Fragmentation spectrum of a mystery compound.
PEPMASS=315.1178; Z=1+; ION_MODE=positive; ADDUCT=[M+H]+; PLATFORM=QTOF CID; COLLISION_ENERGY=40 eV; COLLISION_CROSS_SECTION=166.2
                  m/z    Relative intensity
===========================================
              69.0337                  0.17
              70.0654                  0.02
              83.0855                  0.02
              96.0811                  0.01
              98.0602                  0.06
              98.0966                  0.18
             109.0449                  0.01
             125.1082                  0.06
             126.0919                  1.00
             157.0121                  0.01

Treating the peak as [M+H]+ leaves a neutral of 315.1178 - 1.0073 = 314.1105 Da.
Considering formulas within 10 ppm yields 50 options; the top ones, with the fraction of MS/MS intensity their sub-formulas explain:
C12H13F3N6O +0.7 ppm, 100%
C14H19FN2O3S +1.5 ppm, 100%
C9H14F4N6O2 -2.9 ppm, 100%
C17H18N2O2S +5.2 ppm, 100%
C12H16F2N6S -6.4 ppm, 100%
Coverage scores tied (C14H19FN2O3S, C12H13F3N6O); formula set to C14H19FN2O3S (+1.5 ppm, RDBE 6).
What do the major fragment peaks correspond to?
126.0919 C7H12NO+, loss of C7H8FNO2S
125.1082 C7H13N2+, loss of C7H7FO3S
98.0966 C6H12N+, loss of C8H8FNO3S
98.0602 C5H8NO+, loss of C9H12FNO2S
69.0337 C4H5O+, loss of C10H15FN2O2S
The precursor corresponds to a C14H19FN2O3S species with structure Cc1ccc(S(=O)(=O)NC(C)CN2CCCC2=O)c(F)c1.
